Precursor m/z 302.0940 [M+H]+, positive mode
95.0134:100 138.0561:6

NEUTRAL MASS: 301.0863
CANDIDATE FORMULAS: C15H12FN3O3 (+1.5 ppm), C9H13FN7O2P (+4.9 ppm), C18H11N3O2 (+5.3 ppm); 47 CHNOPSFCl formulas within 10 ppm
FORMULA: C15H12FN3O3
PRECURSOR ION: C15H13FN3O3+
GROUPS: amide; benzene ring; furan; aryl fluoride
NAME: N-{1-[3-(3-fluorophenyl)-1,2,4-oxadiazol-5-yl]ethyl}furan-3-carboxamide
SMILES: CC(NC(=O)c1ccoc1)c1nc(-c2cccc(F)c2)no1
INSTRUMENT: Bruker timsTOF Pro 2
COLLISION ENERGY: 20/40/60 eV combined
CCS: 167.3
